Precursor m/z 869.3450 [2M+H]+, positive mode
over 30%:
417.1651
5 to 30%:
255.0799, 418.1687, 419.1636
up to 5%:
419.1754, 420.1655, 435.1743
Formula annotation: C22H27FN2O4S. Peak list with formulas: 255.0799 C11H15N2O3S+. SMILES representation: CCN(C)C(=O)c1cccc(S(=O)(=O)N2CCC(O)(Cc3ccccc3F)CC2)c1. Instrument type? Bruker timsTOF Pro 2. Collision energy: 40 eV. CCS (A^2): 285.1.
